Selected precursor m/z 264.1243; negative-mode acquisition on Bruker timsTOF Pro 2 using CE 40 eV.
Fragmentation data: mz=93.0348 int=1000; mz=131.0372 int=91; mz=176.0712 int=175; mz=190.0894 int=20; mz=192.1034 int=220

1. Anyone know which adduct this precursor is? [M-H]-
2. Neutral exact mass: 265.1314
3. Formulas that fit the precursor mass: C14H19NO4 (+0.6 ppm), C8H20N5O3P (+4.5 ppm), C12H24FNS2 (-7.0 ppm); 13 CHNOPSFCl formulas within 10 ppm
4. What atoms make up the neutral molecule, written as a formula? C14H19NO4
5. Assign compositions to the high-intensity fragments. 192.1034 C11H14NO2-; 176.0712 C10H10NO2-; 93.0348 C6H5O-
6. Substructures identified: carboxylic acid; amide; benzene ring
7. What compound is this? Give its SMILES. CCOc1ccccc1C(=O)NC(C(=O)O)C(C)C
8. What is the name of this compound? 2-[(2-ethoxyphenyl)formamido]-3-methylbutanoic acid
